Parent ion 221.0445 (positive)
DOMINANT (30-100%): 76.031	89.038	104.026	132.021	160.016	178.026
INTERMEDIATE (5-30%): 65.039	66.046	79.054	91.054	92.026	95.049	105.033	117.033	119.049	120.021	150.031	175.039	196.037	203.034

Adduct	[M+H-H2O]+
Neutral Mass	238.0477
Formula	C11H10O6
Class	Benzene and substituted derivatives / Benzoic acids and derivatives
Smiles	COc1cc2c(c(O)c1C(=O)O)C(=O)OCC2
Instrument	Orbitrap ID-X
Collision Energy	NCE 60%
